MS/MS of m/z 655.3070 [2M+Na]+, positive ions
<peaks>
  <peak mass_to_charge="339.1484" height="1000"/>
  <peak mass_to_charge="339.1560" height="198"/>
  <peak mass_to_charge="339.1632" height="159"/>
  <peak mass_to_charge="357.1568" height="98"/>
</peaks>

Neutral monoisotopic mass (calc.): 316.1587. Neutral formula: C18H21FN2O2. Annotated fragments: 339.1484 C18H21FN2NaO2+. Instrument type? Bruker timsTOF Pro 2. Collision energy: 20 eV. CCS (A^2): 263.0.
